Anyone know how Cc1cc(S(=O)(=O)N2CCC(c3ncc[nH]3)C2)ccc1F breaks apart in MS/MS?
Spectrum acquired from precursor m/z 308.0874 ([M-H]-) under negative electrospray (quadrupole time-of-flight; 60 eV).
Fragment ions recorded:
80.038 / 2% C4H4N2-
93.046 / 6% C5H5N2-
106.054 / 24% C6H6N2-
107.062 / 100% C6H7N2-
109.046 / 27% C7H6F-
124.056 / 6%
125.041 / 3%
136.088 / 2% C7H10N3-
188.020 / 3% C7H7FNO2S-
